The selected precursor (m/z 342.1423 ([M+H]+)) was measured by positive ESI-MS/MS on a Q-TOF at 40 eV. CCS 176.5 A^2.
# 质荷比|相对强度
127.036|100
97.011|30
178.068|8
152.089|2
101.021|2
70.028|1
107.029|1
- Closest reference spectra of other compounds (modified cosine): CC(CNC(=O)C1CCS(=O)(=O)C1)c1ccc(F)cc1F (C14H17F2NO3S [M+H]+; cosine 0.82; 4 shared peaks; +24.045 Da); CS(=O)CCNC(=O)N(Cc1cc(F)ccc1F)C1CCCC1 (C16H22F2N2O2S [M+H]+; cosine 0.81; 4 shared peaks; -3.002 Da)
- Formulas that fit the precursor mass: C13H25ClFN3O2S (+3.0 ppm), C19H17F2N3O (+3.1 ppm), C13H20ClN7O2 (-4.9 ppm); 54 CHNOPSFCl formulas within 10 ppm
- Formula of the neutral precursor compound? C19H17F2N3O
- For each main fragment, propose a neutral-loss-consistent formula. 178.068 C10H9FNO+, 127.036 C7H5F2+
- For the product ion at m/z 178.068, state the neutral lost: C9H9FN2
- SMILES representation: N#Cc1ccc(C(=O)N(Cc2cc(F)ccc2F)C2CCCC2)nc1
